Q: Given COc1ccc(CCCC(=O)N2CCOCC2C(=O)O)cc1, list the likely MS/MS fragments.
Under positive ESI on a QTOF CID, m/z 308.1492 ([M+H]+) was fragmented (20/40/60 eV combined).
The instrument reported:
(77.0391,4)
(86.0606,14)
(91.0547,8)
(103.0547,2)
(105.0707,5)
(115.0548,2)
(116.0622,2)
(121.0656,55)
(127.0550,3)
(132.0664,23)
(135.0812,15)
(144.0579,17)
(149.0971,5)
(159.0812,14)
(177.0919,100)
CCS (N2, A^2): 168.9
